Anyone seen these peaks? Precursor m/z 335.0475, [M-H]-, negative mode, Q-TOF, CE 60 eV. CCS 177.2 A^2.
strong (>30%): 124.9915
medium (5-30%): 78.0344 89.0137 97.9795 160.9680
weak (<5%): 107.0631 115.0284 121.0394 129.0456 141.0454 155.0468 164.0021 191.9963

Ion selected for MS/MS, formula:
C15H13Cl2N4O-
Fragment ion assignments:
160.9680 C5H3Cl2N2-; 129.0456 C8H5N2-; 124.9915 C5H2ClN2-; 89.0137 C5HN2-; 78.0344 C5H4N-
From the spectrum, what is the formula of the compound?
C15H14Cl2N4O
Equivalents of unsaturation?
10
Predicted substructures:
amide, aniline nitrogen, pyridine, pyrrolidine, aryl chloride
Give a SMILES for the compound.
N(c1ncc(Cl)cc1Cl)C1CCN(C(=O)c2cccnc2)C1
